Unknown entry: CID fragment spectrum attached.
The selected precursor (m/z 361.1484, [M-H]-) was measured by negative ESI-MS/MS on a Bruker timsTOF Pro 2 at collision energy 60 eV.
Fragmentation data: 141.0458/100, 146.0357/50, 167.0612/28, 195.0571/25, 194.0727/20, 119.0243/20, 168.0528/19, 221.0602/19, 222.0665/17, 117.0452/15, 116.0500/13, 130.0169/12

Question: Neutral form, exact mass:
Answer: 362.1554
Question: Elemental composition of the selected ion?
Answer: C18H19F2N4O2-
Question: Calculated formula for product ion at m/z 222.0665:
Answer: C13H8N3O-
Question: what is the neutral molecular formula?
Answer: C18H20F2N4O2
Question: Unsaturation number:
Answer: 10
Question: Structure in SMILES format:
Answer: O=C(Nc1cnn(-c2ccccc2)c1C(F)F)C1CN(C2CCOC2)C1
